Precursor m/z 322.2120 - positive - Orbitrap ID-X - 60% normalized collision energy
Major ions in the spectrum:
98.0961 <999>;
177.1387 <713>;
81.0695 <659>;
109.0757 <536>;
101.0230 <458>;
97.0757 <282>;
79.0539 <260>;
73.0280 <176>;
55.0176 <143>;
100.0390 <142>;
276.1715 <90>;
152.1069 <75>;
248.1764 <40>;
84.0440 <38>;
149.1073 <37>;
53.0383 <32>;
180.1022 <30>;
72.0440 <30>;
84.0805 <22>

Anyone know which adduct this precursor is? [M+H]+
If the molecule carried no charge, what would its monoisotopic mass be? 321.2052
Major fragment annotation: 177.1387 C11H17N2+, 109.0757 C6H9N2+, 101.0230 C4H5O3+, 98.0961 C6H12N+, 81.0695 C6H9+
Formula: C17H27N3O3
Connectivity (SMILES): CCOC(=O)CCC(=O)N1CCC(Cn2nc(C)cc2C)CC1
